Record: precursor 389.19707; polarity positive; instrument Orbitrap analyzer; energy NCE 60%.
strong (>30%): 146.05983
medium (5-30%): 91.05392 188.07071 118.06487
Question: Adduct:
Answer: [M+H]+
Question: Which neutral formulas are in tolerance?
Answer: C23H24N4O2 (-0.3 ppm), C16H30F2O8 (-2.8 ppm), C22H28O6 (+3.1 ppm), C21H29N2O3P (-4.6 ppm); 43 CHNOPSFCl formulas within 5 ppm
Question: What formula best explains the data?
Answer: C23H24N4O2
Question: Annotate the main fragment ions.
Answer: 188.07071 C11H10NO2+, 146.05983 C9H8NO+, 118.06487 C8H8N+, 91.05392 C7H7+
Question: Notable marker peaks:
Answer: 91.05392 = benzyl/tropylium
Question: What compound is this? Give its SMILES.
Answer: CC(=O)N1CCc2cc(C(=O)N(C)Cc3nccn3Cc3ccccc3)ccc21
